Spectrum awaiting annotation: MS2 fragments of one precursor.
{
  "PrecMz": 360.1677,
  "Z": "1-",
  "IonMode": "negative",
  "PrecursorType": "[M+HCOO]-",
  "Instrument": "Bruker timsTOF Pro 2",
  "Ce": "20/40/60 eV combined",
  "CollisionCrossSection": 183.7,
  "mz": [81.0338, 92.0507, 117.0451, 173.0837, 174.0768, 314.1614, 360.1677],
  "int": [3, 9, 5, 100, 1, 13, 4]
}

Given [M+HCOO]-, one obtains M = 360.1677 - 44.9982 = 315.1695 Da.
Accurate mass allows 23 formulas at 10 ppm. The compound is C16H21N5O2 (-0.1 ppm, 9 rings plus double bonds).
Formulas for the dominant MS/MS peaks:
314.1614 C16H20N5O2-, loss of formic acid from the adduct (CH2O2)
173.0837 C9H9N4-, loss of C8H13NO4
92.0507 C6H6N-, loss of C11H16N4O4
Possible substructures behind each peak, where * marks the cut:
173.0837 *NCc1nncn1-c1ccccc1
The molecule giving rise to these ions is O=C(NCc1nncn1-c1ccccc1)NC1CCC(O)CC1 (C16H21N5O2).
